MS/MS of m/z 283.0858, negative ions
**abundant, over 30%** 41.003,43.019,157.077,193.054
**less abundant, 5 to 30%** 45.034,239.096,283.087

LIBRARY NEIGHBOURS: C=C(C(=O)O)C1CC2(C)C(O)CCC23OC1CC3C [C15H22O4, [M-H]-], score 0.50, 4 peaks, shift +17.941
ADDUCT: [M-H]-
NEUTRAL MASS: 284.0928
FORMULA: C13H17ClN2O3
SMILES: CCOC1CCCN(c2ncc(C(=O)O)cc2Cl)C1
NAME: 5-chloro-6-(3-ethoxypiperidin-1-yl)pyridine-3-carboxylic acid
INSTRUMENT: Orbitrap ID-X
COLLISION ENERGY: NCE 30
